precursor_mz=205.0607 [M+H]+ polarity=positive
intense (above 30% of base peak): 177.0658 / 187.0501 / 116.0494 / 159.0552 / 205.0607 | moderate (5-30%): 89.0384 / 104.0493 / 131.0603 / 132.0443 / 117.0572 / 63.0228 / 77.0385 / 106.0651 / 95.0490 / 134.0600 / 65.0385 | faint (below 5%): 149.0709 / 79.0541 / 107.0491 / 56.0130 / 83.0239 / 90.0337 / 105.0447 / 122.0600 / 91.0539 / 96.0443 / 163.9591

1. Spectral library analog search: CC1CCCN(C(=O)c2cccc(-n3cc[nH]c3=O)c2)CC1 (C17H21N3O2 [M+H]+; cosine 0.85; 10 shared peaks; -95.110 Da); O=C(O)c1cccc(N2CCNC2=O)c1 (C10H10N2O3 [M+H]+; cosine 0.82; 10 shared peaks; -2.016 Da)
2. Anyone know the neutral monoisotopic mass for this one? 204.0535
3. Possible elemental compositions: C10H8N2O3 (-0.3 ppm), C6H12F3O2P (+3.5 ppm), C5H9ClN6O (+3.9 ppm), C5H11F3N2OS (-4.9 ppm); 6 CHNOPSFCl formulas within 5 ppm
4. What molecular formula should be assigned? C10H8N2O3
5. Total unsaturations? 8
6. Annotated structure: c1cc(C(=O)O)cc(-n2cc[nH]c2=O)c1
7. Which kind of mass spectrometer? Orbitrap ID-X, MSn scans merged into one pseudo-MS2
8. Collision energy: merged NCE 20/30/40/60
